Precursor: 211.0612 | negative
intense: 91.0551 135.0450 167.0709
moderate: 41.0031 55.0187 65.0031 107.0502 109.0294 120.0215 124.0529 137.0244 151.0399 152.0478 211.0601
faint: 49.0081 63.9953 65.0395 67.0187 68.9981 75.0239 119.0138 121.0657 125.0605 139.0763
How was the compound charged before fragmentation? [M-H]-
Proposed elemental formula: C10H12O5
Which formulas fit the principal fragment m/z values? 167.0709 C9H11O3-, 135.0450 C8H7O2-, 91.0551 C7H7-
Calculate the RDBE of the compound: 5
What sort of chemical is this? Pyrans / Pyranones and derivatives
Elucidated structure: COc1cc(C(C)CC(=O)O)oc(=O)c1
Instrument: Orbitrap ID-X, MSn scans merged into one pseudo-MS2
Collision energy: stepped or merged NCE 20/30/40/60
